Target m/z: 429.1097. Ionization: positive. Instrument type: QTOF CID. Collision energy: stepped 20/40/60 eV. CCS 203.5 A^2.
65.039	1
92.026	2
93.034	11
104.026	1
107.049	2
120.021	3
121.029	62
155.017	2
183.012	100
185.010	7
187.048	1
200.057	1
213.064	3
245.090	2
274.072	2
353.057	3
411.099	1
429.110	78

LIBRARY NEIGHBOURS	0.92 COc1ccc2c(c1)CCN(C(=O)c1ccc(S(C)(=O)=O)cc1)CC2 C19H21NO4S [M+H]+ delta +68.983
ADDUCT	[M+H]+
CANDIDATE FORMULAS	C19H19F3N2O4S (+1.5 ppm), C21H21Cl2F3N2 (-2.3 ppm), C14H25F4O6PS (-5.0 ppm), C14H24Cl2FN6O2P (-8.2 ppm), C20H18ClFN6S (+8.9 ppm); 279 CHNOPSFCl formulas within 10 ppm
FORMULA	C19H19F3N2O4S
RDBE	10
SMILES	CS(=O)(=O)c1ccc(C(=O)Nc2cc(C(F)(F)F)ccc2N2CCOCC2)cc1
